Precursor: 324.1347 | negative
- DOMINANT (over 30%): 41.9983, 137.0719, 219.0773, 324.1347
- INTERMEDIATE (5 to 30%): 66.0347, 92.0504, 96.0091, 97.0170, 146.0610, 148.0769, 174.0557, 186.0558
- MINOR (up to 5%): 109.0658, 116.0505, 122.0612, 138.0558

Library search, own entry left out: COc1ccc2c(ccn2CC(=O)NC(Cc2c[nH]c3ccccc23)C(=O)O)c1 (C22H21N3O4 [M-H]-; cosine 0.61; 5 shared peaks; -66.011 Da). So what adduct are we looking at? [M-H]-. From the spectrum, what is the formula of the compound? C18H19N3O3. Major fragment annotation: 219.0773 C11H11N2O3-, 137.0719 C7H9N2O-, 41.9983 CNO-. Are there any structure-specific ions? 41.9983 = cyanate. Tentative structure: O=C(Nc1onc2c1CCCC2)C1CC(=O)N(c2ccccc2)C1. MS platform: Orbitrap ID-X, MSn scans merged into one pseudo-MS2. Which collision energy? merged NCE 20/30/40/45/60.
